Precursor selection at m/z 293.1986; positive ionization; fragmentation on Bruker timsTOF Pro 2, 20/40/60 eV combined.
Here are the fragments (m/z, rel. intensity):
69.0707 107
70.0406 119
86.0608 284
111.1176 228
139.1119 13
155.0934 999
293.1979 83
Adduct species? [M+H]+. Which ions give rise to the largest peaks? 155.0934 C6H11N4O+, 111.1176 C8H15+, 86.0608 C4H8NO+, 70.0406 C2H4N3+, 69.0707 C5H9+. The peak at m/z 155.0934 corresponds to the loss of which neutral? C9H14O. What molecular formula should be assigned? C15H24N4O2. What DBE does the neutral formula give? 6. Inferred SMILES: O=C(C1CCCCCCC1)N1CCOCC1c1nc[nH]n1.
